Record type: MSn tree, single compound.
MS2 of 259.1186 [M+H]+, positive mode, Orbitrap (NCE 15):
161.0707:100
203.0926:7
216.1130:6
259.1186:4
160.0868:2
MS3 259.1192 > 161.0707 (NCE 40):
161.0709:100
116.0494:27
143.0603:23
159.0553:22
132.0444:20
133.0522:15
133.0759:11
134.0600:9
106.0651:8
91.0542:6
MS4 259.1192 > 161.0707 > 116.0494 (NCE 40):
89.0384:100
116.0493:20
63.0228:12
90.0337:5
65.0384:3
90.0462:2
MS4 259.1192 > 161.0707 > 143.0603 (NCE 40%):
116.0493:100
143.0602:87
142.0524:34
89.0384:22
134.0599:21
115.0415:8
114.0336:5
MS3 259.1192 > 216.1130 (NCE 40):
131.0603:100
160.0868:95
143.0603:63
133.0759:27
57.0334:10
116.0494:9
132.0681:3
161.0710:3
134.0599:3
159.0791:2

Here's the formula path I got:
C13H15N4O2+ -(C4H6N2O)-> C9H9N2O+ -(CH3NO)-> C8H6N+
C13H15N4O2+ -(C4H6N2O)-> C9H9N2O+ -(H2O)-> C9H7N2+
C13H15N4O2+ -(CHNO)-> C12H14N3O+
- Anyone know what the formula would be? C13H14N4O2
- What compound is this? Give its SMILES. CCc1nc(CNc2cccc3c2C(=O)NC3)no1
